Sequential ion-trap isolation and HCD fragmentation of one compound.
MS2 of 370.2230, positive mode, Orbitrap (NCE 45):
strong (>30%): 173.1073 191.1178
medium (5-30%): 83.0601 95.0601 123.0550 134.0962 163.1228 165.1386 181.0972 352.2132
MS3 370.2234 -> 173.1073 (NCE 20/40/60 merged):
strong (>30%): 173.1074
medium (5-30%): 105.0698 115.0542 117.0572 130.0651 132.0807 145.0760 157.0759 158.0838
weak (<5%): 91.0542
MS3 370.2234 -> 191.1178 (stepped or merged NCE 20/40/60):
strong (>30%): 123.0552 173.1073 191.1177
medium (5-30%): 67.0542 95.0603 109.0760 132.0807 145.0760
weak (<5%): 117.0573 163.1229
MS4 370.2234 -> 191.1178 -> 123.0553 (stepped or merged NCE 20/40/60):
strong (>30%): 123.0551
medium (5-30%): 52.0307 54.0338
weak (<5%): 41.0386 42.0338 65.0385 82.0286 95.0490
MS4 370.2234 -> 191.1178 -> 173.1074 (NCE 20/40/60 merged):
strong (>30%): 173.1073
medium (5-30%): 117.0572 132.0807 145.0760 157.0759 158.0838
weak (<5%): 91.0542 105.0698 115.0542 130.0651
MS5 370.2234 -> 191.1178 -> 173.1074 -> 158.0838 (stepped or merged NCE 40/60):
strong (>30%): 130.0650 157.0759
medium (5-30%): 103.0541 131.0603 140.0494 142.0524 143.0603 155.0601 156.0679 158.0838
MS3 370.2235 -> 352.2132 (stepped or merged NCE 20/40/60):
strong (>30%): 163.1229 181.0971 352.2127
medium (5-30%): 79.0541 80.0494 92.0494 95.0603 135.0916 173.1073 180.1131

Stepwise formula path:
C20H28N5O2+ -(C9H15N3O2)-> C11H13N2+
C20H28N5O2+ -(C9H13N3O)-> C11H15N2O+ -(C5H8)-> C6H7N2O+
C20H28N5O2+ -(C9H13N3O)-> C11H15N2O+ -(H2O)-> C11H13N2+ -(CH3)-> C10H10N2+
C20H28N5O2+ -(H2O)-> C20H26N5O+
Question: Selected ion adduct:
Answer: [M+H]+
Question: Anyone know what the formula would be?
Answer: C20H27N5O2
Question: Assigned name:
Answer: 3-cyclohexyl-1-methyl-N-[5-(morpholin-4-yl)pyridin-2-yl]-1H-pyrazole-4-carboxamide
Question: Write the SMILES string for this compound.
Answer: n1(C)cc(C(=O)Nc2ccc(N3CCOCC3)cn2)c(C2CCCCC2)n1
